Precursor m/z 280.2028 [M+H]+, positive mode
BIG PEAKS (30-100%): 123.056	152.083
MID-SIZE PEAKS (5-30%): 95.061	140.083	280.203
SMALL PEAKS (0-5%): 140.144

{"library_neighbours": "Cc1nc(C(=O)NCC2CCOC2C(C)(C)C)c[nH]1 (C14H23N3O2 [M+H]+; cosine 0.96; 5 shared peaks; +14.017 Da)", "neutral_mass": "279.1947", "candidate_formulas": "C8H25N9S (+0.6 ppm), C13H30NO3P (-2.9 ppm), C15H25N3O2 (+3.0 ppm); 9 CHNOPSFCl formulas within 10 ppm", "formula": "C15H25N3O2", "fragments": "152.083 C7H10N3O+, 123.056 C6H7N2O+, 95.061 C5H7N2+", "smiles": "C1CC(CNC(=O)c2c[nH]c(CC)n2)C(C(C)(C)C)O1", "name": "N-{[(2S,3R)-2-tert-butyloxolan-3-yl]methyl}-2-ethyl-1H-imidazole-4-carboxamide", "instrument": "Bruker timsTOF Pro 2", "collision_energy": "20/40/60 eV combined", "ccs": "172.9"}
